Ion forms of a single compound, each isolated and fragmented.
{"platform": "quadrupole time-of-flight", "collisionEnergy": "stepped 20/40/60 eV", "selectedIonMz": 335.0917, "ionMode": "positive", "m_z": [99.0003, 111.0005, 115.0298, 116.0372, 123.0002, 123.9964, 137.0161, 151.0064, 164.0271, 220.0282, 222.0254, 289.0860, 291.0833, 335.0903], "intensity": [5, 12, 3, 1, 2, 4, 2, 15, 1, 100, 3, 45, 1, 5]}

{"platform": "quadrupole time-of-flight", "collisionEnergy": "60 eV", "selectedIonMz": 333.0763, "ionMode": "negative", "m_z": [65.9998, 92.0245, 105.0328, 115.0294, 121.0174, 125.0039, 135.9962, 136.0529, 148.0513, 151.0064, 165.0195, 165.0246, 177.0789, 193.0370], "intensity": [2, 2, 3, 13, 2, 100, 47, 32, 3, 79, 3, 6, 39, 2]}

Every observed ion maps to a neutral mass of 334.0844 from 335.0917 as [M+H]+, 334.0836 from 333.0763 as [M-H]-.
Formula: C15H15ClN4O3
Fragments: from the [M+H]+ precursor, 289.0860 C14H14ClN4O+, 220.0282 C10H7ClN3O+, 111.0005 C6H4Cl+
Name: (2S)-1-[2-(3-chlorophenyl)-5-methyl-2H-1,2,3-triazole-4-carbonyl]pyrrolidine-2-carboxylic acid
Smiles: C1(C(=O)O)CCCN1C(=O)c1nn(-c2cccc(Cl)c2)nc1C
